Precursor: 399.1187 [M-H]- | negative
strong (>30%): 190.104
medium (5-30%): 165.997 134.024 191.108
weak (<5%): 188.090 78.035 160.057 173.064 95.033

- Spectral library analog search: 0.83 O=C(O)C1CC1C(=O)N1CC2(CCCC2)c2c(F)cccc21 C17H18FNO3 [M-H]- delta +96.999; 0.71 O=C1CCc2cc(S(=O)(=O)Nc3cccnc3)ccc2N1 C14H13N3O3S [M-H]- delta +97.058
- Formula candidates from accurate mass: C21H21FN2O3S (+0.7 ppm), C13H25F4O7P (-3.6 ppm), C23H19F3O3 (-6.6 ppm), C26H21ClO2 (+7.4 ppm), C8H21Cl2F3N10O (+7.7 ppm); 171 CHNOPSFCl formulas within 10 ppm
- Formula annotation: C21H21FN2O3S
- Which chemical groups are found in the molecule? amide, benzene ring, aryl fluoride
- What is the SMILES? CS(=O)c1ccc(NC(=O)C(=O)N2CC3(CCCC3)c3c(F)cccc32)cc1
- Library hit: 2-{4'-fluoro-1',2'-dihydrospiro[cyclopentane-1,3'-indol]-1'-yl}-N-(4-methanesulfinylphenyl)-2-oxoacetamide
- Instrument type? Bruker timsTOF Pro 2
- Energy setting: 60 eV
- Collision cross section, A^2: 200.8
